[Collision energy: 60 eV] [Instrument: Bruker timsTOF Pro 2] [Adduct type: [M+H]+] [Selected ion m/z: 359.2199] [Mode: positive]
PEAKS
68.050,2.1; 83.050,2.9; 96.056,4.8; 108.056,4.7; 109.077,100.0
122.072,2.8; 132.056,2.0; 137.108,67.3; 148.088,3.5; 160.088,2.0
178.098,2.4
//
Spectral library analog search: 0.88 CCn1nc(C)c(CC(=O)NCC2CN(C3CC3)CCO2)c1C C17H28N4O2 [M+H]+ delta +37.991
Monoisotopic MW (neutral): 358.2117
Which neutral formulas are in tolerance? C13H29F3N6S (-0.1 ppm), C10H28ClFN10O (+1.7 ppm), C18H26N6O2 (+2.5 ppm), C12H31ClN6O4 (+8.6 ppm); 39 CHNOPSFCl formulas within 10 ppm
So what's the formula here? C18H26N6O2
Which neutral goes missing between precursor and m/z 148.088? C10H17N3O2
Structure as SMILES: CCn1nc(C)c(CC(=O)NC2CCOCC2Nc2ccncn2)c1C
